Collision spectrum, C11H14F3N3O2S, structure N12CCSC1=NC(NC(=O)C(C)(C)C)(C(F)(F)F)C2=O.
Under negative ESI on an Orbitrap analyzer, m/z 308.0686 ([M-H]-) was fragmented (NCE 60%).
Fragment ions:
strong (>30%): 68.9951 [CF3-] 190.9942
medium (5-30%): 57.9751 [CNS-] 68.0010 [C2N2O-] 125.0714 220.0698 [C8H9F3N3O-]
weak (<5%): 41.9980 [CNO-] 162.9992 164.9912
